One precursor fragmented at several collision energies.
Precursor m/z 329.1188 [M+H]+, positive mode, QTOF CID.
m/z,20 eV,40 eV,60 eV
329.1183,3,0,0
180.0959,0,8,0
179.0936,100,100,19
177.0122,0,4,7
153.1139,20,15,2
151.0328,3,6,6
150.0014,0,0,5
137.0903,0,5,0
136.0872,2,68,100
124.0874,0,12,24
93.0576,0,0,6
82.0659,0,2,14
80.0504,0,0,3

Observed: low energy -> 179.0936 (C8H11N4O+) base peak; high energy -> 136.0872 (C7H10N3+) base peak.
Elemental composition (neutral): C15H16N6OS
Structure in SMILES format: O=C(NCc1nnc2n1CCCC2)Nc1nc2ccccc2s1
